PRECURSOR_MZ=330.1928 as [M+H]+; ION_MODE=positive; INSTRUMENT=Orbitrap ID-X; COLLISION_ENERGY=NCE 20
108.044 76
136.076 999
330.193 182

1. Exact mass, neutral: 329.1852
2. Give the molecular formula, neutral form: C17H23N5O2
3. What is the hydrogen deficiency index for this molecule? 9
4. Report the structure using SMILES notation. N1(Cc2ccc(OCC)nc2)CCC(NC(=O)c2ccnn2C)C1
